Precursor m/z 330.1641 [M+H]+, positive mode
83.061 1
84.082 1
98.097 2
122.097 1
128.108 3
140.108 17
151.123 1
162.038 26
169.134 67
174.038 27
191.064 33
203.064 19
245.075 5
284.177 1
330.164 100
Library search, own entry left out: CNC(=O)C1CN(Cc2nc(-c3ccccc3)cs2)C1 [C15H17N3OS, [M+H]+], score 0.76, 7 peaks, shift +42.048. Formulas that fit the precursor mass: C18H23N3OS (+1.9 ppm), C9H24ClN7O4 (-3.1 ppm), C17H28ClNOS (-3.6 ppm), C15H21F2N3O3 (+5.2 ppm), C13H23F4N3S (+5.9 ppm); 40 CHNOPSFCl formulas within 10 ppm. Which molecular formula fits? C18H23N3OS. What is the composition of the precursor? C18H24N3OS+. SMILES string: O=C(CCNCc1nc(-c2ccccc2)cs1)NC1CCCC1. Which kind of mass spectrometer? Bruker timsTOF Pro 2. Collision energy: 20 eV. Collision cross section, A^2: 181.4.
